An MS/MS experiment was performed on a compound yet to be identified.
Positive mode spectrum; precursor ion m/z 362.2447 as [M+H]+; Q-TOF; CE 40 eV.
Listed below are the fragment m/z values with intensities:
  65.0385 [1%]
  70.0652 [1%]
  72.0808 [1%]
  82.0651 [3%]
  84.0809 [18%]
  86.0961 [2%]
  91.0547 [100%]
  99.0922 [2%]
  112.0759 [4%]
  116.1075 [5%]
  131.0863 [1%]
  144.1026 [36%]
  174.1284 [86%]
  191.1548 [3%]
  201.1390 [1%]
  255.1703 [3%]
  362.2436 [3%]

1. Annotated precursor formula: C20H32N3O3+
2. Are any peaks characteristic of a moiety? 91.0547 = benzyl/tropylium, 84.0809 = tetrahydropyridinium (piperidine type)
3. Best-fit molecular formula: C20H31N3O3
4. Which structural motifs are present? amide, methoxy, tertiary amine, benzene ring, piperidine
5. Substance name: (2S)-N-(1-benzylpiperidin-3-yl)-2-(2-methoxyacetamido)-3-methylbutanamide
6. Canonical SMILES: COCC(=O)NC(C(=O)NC1CCCN(Cc2ccccc2)C1)C(C)C
